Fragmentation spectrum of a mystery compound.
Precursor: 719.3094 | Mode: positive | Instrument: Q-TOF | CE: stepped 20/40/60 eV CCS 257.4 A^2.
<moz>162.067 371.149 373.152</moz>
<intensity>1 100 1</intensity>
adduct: [2M+Na]+
formula: C17H21FN4O3
smiles: CCCc1n[nH]c(C2CN(C(=O)COc3ccccc3F)CCO2)n1
